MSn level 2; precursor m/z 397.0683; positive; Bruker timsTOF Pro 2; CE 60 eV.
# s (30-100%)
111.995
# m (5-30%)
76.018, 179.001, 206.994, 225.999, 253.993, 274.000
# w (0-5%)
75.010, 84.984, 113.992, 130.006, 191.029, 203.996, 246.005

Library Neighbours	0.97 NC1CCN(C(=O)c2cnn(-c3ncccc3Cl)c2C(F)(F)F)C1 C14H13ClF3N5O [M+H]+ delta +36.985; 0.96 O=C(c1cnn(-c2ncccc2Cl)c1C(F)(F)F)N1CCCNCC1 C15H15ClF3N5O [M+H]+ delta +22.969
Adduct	[M+H]+
Candidate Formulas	C17H17O9P (0.0 ppm), C18H10F2N6OS (+1.4 ppm), C17H12ClF3N4O2 (+2.4 ppm), C14H18ClF5O3S (+6.3 ppm); 228 CHNOPSFCl formulas within 10 ppm
Formula	C17H12ClF3N4O2
Fragments	274.000 C10H4ClF3N3O+; 76.018 C5H2N+
Smiles	COc1ccccc1NC(=O)c1cnn(-c2ncccc2Cl)c1C(F)(F)F
